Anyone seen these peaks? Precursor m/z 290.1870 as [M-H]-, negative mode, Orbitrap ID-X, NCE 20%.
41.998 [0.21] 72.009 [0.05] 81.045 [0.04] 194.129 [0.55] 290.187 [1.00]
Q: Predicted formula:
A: C16H25N3O2
Q: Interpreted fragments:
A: 194.129 C10H16N3O-, 81.045 C4H5N2-, 41.998 CNO-
Q: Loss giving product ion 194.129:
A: C6H8O
Q: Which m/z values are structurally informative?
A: 41.998 = cyanate
Q: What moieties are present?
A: amide, alcohol, pyrazole
Q: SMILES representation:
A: CCC(CC)n1nc(C)cc1C(=O)NC1C=CC(CO)C1
